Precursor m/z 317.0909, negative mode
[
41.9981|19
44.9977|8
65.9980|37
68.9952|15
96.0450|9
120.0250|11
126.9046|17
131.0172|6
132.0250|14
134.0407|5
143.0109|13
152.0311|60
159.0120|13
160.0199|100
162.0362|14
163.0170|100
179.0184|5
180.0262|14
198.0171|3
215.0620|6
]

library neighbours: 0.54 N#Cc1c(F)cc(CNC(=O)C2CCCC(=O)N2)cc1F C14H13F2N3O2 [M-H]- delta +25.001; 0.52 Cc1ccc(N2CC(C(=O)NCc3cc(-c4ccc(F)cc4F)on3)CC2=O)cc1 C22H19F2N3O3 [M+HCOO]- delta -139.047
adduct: [M-H]-
formula: C14H14F4N2O2
groups: amide; lactam; benzene ring; trifluoromethyl; aryl fluoride
smiles: O=C1CCCC(C(=O)NCc2ccc(F)cc2C(F)(F)F)N1
instrument: Orbitrap ID-X
collision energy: 60% (normalized)
